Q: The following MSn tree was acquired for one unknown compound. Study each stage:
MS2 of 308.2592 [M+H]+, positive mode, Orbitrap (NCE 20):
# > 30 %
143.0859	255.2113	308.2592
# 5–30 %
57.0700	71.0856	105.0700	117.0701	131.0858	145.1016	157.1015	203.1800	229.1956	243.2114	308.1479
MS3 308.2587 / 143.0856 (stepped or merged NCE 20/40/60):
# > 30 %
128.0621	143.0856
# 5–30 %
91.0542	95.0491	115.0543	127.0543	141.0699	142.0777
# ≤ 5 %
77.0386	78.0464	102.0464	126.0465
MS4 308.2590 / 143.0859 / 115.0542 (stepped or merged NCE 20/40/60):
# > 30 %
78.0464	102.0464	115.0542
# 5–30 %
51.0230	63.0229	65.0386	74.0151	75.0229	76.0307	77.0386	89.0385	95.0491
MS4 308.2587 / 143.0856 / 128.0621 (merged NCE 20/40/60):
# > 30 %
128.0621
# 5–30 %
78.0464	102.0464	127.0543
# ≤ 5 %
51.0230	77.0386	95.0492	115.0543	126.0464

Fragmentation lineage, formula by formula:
C19H34NO2+, minus C8H23NO2 gives C11H11+, minus C2H4 gives C9H7+
C19H34NO2+, minus C8H23NO2 gives C11H11+, minus CH3 gives C10H8+
1. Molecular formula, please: C19H33NO2
2. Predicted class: Amines
3. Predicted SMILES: OCC(N)(CO)CCc1ccc(CCCCCCCC)cc1
4. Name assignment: Fingolimod
